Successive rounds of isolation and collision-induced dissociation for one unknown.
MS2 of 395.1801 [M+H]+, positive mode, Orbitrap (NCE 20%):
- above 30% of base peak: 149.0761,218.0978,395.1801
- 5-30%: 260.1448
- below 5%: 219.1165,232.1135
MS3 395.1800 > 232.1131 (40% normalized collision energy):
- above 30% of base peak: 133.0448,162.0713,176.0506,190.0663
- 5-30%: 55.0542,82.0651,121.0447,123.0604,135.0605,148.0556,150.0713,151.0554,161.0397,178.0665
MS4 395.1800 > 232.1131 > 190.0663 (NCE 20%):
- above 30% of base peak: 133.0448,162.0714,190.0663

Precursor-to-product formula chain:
C20H28FN2O3S+ -(C6H13NO2S)-> C14H15FNO+ -(C3H6)-> C11H9FNO+
- Empirical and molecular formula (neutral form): C20H27FN2O3S
- 2D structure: O=C(N1CCC(N2CCS(=O)(=O)CC2)CC1)C1(c2cccc(F)c2)CCC1
